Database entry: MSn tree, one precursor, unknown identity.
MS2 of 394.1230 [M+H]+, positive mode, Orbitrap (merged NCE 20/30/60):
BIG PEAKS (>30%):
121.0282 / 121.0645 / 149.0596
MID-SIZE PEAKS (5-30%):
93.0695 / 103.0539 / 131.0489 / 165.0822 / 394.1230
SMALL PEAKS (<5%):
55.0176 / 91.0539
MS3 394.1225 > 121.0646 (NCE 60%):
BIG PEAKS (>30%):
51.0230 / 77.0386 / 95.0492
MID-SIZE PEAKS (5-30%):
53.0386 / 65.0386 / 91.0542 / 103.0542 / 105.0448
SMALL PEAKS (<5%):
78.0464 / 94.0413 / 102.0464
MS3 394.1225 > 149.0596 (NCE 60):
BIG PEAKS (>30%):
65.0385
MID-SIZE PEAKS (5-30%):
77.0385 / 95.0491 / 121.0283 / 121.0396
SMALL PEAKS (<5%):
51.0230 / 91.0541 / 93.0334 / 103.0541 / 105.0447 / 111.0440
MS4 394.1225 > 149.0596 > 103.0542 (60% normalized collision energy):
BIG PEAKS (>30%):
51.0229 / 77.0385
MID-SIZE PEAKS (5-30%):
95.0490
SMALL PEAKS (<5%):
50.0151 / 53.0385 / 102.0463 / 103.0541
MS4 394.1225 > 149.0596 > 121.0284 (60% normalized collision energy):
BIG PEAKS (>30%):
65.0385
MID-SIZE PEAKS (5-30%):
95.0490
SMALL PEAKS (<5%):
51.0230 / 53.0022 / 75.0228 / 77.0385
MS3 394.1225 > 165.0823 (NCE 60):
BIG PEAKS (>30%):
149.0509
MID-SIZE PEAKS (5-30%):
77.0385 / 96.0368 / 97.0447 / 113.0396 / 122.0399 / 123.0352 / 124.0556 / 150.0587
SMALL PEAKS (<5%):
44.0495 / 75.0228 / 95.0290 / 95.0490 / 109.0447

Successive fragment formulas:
C18H21FN3O4S+ -(C10H12FN3O3S)-> C8H9O+
C18H21FN3O4S+ -(C9H12FN3O2S)-> C9H9O2+ -(CH2O2)-> C8H7+
C18H21FN3O4S+ -(C9H12FN3O2S)-> C9H9O2+ -(C2H4)-> C7H5O2+
C18H21FN3O4S+ -(C9H11NO4S)-> C9H10FN2+
formula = C18H20FN3O4S
smiles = CCOc1ccccc1C(=O)NCCN1c2cc(F)ccc2N(C)S1(=O)=O
